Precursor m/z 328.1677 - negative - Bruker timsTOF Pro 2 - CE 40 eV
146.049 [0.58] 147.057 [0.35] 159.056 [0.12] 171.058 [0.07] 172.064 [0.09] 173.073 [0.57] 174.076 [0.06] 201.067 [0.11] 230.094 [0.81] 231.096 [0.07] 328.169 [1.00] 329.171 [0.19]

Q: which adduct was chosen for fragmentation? [M-H]-. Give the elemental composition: C18H23N3O3. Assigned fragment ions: 230.094 C12H12N3O2-; 173.073 C10H9N2O-; 159.056 C9H7N2O-; 147.057 C8H7N2O-; 146.049 C8H6N2O-. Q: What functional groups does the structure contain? amide, benzene ring, imidazole. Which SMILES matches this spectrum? O=C(CCCc1ccc2[nH]c(=O)[nH]c2c1)N1CC(C2CCOC2)C1.
